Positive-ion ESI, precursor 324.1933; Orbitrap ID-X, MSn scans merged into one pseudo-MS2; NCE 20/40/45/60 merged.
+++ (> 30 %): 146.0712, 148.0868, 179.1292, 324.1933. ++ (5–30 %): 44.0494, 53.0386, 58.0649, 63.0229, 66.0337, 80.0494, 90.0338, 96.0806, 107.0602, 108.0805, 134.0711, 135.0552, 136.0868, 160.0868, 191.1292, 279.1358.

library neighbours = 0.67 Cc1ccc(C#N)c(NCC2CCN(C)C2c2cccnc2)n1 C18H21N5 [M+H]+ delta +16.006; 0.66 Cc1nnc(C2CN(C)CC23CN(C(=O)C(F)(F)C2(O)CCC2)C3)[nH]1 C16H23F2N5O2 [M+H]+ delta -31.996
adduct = [M+H]+
formula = C17H21N7
precursor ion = C17H22N7+
fragments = 179.1292 C9H15N4+, 148.0868 C8H10N3+, 146.0712 C8H8N3+
smiles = Cc1nc(C2CN(C)CC23CN(c2ccc(C#N)c(C)n2)C3)n[nH]1
